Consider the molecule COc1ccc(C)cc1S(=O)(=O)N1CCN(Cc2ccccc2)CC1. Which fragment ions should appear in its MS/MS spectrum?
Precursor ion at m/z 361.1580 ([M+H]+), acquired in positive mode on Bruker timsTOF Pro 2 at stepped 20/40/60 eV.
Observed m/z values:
- 83.060 : 10 <C4H7N2+>
- 84.068 : 4 <C4H8N2+>
- 91.054 : 100 <C7H7+>
- 134.097 : 27 <C9H12N+>
- 175.123 : 5 <C11H15N2+>
- 361.159 : 73 <C19H25N2O3S+>
